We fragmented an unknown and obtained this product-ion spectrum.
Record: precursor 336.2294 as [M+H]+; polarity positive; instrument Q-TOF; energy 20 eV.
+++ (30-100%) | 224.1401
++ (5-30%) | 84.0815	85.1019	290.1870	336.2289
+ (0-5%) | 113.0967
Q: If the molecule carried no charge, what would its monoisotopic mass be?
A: 335.2209
Q: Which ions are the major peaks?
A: 290.1870 C16H24N3O2+; 224.1401 C11H18N3O2+; 113.0967 C7H13O+; 85.1019 C6H13+; 84.0815 C5H10N+
Q: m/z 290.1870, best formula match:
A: C16H24N3O2+
Q: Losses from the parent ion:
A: C2H6O (ethanol) to 290.1870
Q: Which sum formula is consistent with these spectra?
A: C18H29N3O3
Q: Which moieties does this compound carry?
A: ester; amide; piperidine; pyrazole
Q: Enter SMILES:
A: CCOC(=O)c1cnn(C2CCN(C(=O)C(C)C(C)(C)C)CC2)c1
